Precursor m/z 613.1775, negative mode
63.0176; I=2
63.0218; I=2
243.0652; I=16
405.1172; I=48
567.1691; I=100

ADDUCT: [M+HCOO]-
CANDIDATE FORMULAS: C26H32O14 (+0.2 ppm), C28H35ClF2N2O2S2 (-0.6 ppm), C21H40ClF2N2O5PS2 (+3.5 ppm), C22H37ClF3O9P (-4.0 ppm); 344 CHNOPSFCl formulas within 5 ppm
FORMULA: C26H32O14
FRAGMENTS: 405.1172 C20H21O9-, 243.0652 C14H11O4-
CLASS: Stilbene glycosides
NAME: Mulberroside A
SMILES: OCC1OC(Oc2cc(O)cc(C=Cc3ccc(OC4OC(CO)C(O)C(O)C4O)cc3O)c2)C(O)C(O)C1O
MAIN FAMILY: Moraceae
INSTRUMENT: Orbitrap ID-X
COLLISION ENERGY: 20% (normalized)
